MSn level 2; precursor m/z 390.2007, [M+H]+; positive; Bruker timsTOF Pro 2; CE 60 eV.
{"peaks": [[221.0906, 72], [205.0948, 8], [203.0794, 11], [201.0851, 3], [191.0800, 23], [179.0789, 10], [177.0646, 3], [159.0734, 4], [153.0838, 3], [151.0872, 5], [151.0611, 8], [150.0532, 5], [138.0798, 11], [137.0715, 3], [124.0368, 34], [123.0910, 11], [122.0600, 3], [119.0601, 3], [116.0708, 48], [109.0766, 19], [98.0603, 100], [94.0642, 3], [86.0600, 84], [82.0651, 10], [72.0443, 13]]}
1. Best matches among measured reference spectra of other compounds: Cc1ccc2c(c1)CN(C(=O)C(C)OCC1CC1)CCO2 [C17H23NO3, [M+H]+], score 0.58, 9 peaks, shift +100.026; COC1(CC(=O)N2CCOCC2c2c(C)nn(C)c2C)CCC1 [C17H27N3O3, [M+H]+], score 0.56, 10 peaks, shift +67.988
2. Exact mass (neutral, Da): 389.1926
3. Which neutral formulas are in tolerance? C18H26F3N3O3 (+2.0 ppm), C24H27N3S (+2.2 ppm), C14H31NO11 (+9.5 ppm); 74 CHNOPSFCl formulas within 10 ppm
4. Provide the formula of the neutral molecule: C18H26F3N3O3
5. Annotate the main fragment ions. 221.0906 C9H12F3N2O+, 98.0603 C5H8NO+, 86.0600 C4H8NO+
6. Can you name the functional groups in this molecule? amide, morpholine, pyrazole, trifluoromethyl
7. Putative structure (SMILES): Cc1nn(CC(F)(F)F)c(C)c1C1COCCN1C(=O)CCOCC1CC1
8. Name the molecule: 3-(cyclopropylmethoxy)-1-{3-[3,5-dimethyl-1-(2,2,2-trifluoroethyl)-1H-pyrazol-4-yl]morpholin-4-yl}propan-1-one
